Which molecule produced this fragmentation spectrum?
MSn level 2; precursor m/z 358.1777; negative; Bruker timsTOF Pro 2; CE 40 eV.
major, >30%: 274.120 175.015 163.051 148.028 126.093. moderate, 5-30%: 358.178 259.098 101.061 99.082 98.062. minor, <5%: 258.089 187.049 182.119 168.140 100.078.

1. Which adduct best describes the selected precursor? [M-H]-
2. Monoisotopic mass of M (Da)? 359.1845
3. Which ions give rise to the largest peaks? 274.120 C14H16N3O3-; 175.015 C8H3N2O3-; 126.093 C7H12NO-
4. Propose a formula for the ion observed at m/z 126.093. C7H12NO-
5. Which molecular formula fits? C19H25N3O4
6. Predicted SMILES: CCC(C)C(=O)N1CCCC(C(=O)Nc2ccc3c(c2)oc(=O)n3C)C1
7. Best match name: N-(3-methyl-2-oxo-2,3-dihydro-1,3-benzoxazol-6-yl)-1-(2-methylbutanoyl)piperidine-3-carboxamide
